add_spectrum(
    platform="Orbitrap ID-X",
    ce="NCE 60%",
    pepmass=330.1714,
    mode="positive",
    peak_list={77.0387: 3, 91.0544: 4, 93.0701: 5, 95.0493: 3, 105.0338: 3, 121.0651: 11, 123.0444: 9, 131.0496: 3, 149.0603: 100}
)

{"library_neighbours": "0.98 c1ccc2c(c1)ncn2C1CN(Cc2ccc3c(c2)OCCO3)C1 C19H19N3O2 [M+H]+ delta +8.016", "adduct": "[M+H]+", "formula": "C19H23NO4", "fragments": "149.0603 C9H9O2+; 123.0444 C7H7O2+; 121.0651 C8H9O+; 105.0338 C7H5O+; 93.0701 C7H9+; 91.0544 C7H7+; 77.0387 C6H5+", "groups": "methoxy, secondary amine, benzene ring", "name": "N-(2,3-dihydro-1,4-benzodioxin-6-ylmethyl)-2-(3,4-dimethoxyphenyl)ethanamine", "smiles": "COc1ccc(CCNCc2ccc3c(c2)OCCO3)cc1OC"}
